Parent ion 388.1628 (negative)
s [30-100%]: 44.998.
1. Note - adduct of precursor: [M+HCOO]-
2. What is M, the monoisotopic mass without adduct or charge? 343.1644
3. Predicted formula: C17H21N5O3
4. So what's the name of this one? ({4-[4-(3-methyl-1,2,4-oxadiazol-5-yl)piperidine-1-carbonyl]phenyl}methyl)urea
5. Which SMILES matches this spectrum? Cc1noc(C2CCN(C(=O)c3ccc(CNC(N)=O)cc3)CC2)n1
6. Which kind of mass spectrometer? Orbitrap ID-X
7. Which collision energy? NCE 15
